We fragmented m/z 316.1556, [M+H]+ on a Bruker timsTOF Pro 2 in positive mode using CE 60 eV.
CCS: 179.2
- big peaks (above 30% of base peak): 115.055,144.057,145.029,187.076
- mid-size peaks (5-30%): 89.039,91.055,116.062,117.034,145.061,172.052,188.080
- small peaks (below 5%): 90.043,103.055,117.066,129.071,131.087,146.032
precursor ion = C18H22NO4+
fragments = 187.076 C12H11O2+, 145.029 C9H5O2+, 144.057 C10H8O+
formula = C18H21NO4
rdbe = 9
smiles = CC(C)c1ccc2occ(C(=O)N3CCC(C(=O)O)CC3)c2c1
name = 1-[5-(propan-2-yl)-1-benzofuran-3-carbonyl]piperidine-4-carboxylic acid
